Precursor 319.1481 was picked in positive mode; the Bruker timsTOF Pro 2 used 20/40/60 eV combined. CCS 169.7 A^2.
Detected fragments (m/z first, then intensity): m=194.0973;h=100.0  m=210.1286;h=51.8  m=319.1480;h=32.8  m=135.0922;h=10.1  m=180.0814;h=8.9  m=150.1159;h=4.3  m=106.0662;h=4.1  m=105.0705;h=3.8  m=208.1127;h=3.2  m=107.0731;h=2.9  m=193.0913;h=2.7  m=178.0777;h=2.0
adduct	[M+H]+
formula	C17H22N2O2S
smiles	c1ccc(NS(=O)(=O)c2ccc(C)cc2C)c(CN(C)C)c1
name	N-{2-[(dimethylamino)methyl]phenyl}-2,4-dimethylbenzene-1-sulfonamide
